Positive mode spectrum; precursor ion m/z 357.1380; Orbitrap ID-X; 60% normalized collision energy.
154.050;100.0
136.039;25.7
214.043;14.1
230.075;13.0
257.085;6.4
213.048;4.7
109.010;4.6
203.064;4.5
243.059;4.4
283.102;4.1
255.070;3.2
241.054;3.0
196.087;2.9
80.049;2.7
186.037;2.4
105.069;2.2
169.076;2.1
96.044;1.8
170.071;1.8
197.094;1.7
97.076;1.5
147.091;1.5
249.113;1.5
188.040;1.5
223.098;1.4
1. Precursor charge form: [M+H]+
2. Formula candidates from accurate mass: C18H20N4O2S (+0.1 ppm), C17H22ClFN2O3 (+1.2 ppm), C13H23F3N4S2 (-2.5 ppm), C13H24O11 (-3.2 ppm), C15H26F2O3S2 (+4.4 ppm); 40 CHNOPSFCl formulas within 5 ppm
3. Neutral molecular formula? C18H20N4O2S
4. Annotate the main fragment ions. 283.102 C15H15N4S+; 257.085 C13H13N4S+; 255.070 C13H11N4S+; 241.054 C12H9N4S+
